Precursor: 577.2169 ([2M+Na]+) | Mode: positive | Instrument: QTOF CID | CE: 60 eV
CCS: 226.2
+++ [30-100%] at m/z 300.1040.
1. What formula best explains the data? C15H19NO2S
2. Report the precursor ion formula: C30H38N2NaO4S2+
